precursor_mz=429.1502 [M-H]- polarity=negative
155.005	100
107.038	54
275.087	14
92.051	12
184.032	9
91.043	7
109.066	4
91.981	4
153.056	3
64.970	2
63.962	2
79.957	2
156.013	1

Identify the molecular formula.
C22H26N2O5S
Assign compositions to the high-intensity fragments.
155.005 C6H5NO2S-, 107.038 C6H5NO-, 92.051 C6H6N-
Structure, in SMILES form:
CN(Cc1ccccc1)S(=O)(=O)c1ccc(NC(=O)C2CCCCC2C(=O)O)cc1
Instrument:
Orbitrap ID-X
CE:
NCE 60
